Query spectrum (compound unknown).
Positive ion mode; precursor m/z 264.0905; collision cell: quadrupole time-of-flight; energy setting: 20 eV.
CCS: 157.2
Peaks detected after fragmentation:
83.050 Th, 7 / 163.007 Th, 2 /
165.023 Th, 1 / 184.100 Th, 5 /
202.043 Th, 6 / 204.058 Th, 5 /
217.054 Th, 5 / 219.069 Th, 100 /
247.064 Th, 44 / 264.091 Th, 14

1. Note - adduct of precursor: [M+H]+
2. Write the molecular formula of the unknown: C13H14ClN3O
3. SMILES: CC1CN(c2cc(Cl)ccc2C#N)CC1C(N)=O
